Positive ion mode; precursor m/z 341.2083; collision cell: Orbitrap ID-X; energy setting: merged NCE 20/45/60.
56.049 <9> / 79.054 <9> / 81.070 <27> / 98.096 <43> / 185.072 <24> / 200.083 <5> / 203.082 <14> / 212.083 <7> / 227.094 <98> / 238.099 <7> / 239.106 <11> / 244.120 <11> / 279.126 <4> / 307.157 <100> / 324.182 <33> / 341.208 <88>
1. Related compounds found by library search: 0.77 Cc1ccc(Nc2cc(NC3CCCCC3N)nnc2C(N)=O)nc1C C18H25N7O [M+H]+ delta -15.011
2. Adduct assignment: [M+H]+
3. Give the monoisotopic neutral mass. 340.2012
4. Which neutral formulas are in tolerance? C18H24N6O (-0.4 ppm), C23H26F2 (+2.3 ppm), C13H24F4N6 (+3.4 ppm); 17 CHNOPSFCl formulas within 5 ppm
5. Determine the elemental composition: C18H24N6O
6. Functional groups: amide; primary amine; aniline nitrogen; benzene ring; pyrimidine
7. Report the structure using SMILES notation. Cc1cccc(Nc2nc(NC3CCCCC3N)ncc2C(N)=O)c1
